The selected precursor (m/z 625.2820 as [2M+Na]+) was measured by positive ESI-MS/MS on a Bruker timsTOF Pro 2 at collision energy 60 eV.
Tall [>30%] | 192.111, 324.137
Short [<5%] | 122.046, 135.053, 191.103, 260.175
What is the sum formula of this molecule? C13H23N3O3S
Peak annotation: 192.111 C8H15N3NaO+
Output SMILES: CC1(CS(=O)(=O)N2CCCC(N3CCNC3=O)C2)CC1
